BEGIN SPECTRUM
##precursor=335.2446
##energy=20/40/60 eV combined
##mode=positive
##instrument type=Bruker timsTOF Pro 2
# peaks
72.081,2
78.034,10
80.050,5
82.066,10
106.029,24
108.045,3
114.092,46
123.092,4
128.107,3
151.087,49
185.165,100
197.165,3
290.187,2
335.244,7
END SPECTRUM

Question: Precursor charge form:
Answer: [M+H]+
Question: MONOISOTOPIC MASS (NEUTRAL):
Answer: 334.2369
Question: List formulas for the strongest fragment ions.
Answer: 185.165 C10H21N2O+; 151.087 C8H11N2O+; 123.092 C7H11N2+; 114.092 C6H12NO+; 106.029 C6H4NO+; 82.066 C5H8N+; 80.050 C5H6N+; 78.034 C5H4N+
Question: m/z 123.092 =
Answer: C7H11N2+
Question: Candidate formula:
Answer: C18H30N4O2
Question: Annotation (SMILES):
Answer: COC1CC(CN2CCCC2)N(Cc2ccc(C(=O)N(C)C)[nH]2)C1
